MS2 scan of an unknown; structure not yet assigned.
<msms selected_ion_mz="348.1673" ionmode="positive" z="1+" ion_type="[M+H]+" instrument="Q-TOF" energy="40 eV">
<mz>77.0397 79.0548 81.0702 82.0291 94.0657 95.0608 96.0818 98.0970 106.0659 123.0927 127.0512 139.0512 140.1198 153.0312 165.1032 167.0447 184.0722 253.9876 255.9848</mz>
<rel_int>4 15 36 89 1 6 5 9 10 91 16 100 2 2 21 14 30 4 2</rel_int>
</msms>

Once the [M+H]+ adduct is accounted for, M = 348.1673 - 1.0073 = 347.1600 Da.
10 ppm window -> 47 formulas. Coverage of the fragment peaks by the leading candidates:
C13H22FN5O5 -1.4 ppm, 99%
C16H21N5O4 +1.9 ppm, 99%
C14H26N3O5P -2.8 ppm, 99%
C10H22N9O3P +4.9 ppm, 99%
Parsimony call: C16H21N5O4 (+1.9 ppm, RDBE 9) beats C13H22FN5O5, which covers the fragments equally but needs more heteroatom kinds.
Identify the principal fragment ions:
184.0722 C7H10N3O3+, loss of C9H12N2O
165.1032 C9H13N2O+, loss of C7H9N3O3
139.0512 C6H7N2O2+, loss of C10H15N3O2
123.0927 C7H11N2+, loss of C9H11N3O4
81.0702 C6H9+, loss of C10H13N5O4
Cleaved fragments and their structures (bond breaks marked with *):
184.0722 *NC(=O)Cn1ccc(=O)n(C)c1=O
165.1032 *C1(c2noc(C)n2)CCCCC1
139.0512 *Cn1ccc(=O)n(C)c1=O
81.0702 *C1(*)CCCCC1
ID: Cc1nc(C2(NC(=O)Cn3ccc(=O)n(C)c3=O)CCCCC2)no1  FORMULA: C16H21N5O4
